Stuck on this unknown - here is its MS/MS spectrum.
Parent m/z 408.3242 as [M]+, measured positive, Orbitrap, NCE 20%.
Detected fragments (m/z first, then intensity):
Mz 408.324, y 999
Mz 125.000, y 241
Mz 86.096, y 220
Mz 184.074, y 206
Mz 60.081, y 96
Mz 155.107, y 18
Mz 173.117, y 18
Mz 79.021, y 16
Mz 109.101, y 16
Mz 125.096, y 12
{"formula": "C21H47NO4P+", "smiles": "CCCCCCCCCCCCCCCCOP(=O)(O)OCC[N+](C)(C)C", "name": "Miltefosine"}
